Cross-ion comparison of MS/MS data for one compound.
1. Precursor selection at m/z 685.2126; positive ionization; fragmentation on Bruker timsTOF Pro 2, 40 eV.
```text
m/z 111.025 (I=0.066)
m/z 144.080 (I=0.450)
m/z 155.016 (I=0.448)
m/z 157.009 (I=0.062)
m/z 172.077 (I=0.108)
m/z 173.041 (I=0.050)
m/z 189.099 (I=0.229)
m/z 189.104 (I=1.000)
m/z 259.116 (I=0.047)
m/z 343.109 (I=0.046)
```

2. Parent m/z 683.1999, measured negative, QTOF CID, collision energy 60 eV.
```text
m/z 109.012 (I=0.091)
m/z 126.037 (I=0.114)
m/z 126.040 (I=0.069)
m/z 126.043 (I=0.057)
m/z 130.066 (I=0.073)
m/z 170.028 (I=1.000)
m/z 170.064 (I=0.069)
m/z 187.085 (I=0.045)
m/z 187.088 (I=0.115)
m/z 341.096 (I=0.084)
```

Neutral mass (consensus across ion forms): 342.1027 from 685.2126 as [2M+H]+, 342.1036 from 683.1999 as [2M-H]-
Formula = C18H18N2O3S
Fragments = from the [2M-H]- precursor, 341.096 C18H17N2O3S-, 187.088 C11H11N2O-, 170.028 C7H8NO2S-, 126.037 C6H8NS-, 109.012 C6H5S-
Smiles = Cc1cccc2c(CC(=O)NC(CC(=O)O)c3cccs3)c[nH]c12
